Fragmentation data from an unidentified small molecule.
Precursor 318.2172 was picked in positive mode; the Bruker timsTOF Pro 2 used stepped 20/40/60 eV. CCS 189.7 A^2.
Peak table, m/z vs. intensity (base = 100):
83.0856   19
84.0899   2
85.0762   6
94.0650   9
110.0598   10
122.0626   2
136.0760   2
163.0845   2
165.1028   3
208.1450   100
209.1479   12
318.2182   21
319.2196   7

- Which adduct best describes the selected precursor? [M+H]+
- What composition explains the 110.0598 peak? C6H8NO+
- Fragment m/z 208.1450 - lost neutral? C7H10O
- Proposed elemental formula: C18H27N3O2
- Number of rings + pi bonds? 7
- Structure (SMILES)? Cn1ccc(CN2CCN(C(=O)C3CCCCC3)CC2)cc1=O
